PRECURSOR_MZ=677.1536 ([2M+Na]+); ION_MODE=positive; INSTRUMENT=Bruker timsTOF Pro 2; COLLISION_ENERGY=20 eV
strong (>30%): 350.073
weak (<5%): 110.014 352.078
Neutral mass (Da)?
327.0831
Formula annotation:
C14H12F3N3O3
From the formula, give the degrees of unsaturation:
9
Structure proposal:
CC(NC(=O)c1ccn(-c2cccc(C(F)(F)F)c2)n1)C(=O)O
